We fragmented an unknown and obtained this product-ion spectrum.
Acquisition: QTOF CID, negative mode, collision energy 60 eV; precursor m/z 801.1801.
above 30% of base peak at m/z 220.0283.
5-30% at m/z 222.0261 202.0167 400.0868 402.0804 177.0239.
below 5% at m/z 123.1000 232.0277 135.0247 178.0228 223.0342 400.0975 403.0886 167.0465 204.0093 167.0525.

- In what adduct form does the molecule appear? [2M-H]-
- What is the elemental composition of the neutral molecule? C20H17ClFN3O3
- Substance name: methyl 3-{[3-(4-chlorophenyl)-1H-pyrazol-4-yl]formamido}-2-(4-fluorophenyl)propanoate
- Structure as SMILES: COC(=O)C(CNC(=O)c1c[nH]nc1-c1ccc(Cl)cc1)c1ccc(F)cc1
